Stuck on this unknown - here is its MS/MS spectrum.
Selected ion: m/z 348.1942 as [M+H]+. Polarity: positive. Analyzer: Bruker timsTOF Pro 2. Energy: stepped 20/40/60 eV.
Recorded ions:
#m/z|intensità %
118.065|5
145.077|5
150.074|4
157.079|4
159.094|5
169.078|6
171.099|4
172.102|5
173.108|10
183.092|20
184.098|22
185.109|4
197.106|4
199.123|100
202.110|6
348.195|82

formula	C19H21N7
groups	benzene ring; piperidine; imidazole; pyrimidine
name	5-methyl-2-(1-{5-methyl-[1,2,4]triazolo[1,5-a]pyrimidin-7-yl}piperidin-3-yl)-1H-1,3-benzodiazole
smiles	Cc1ccc2[nH]c(C3CCCN(c4cc(C)nc5ncnn45)C3)nc2c1
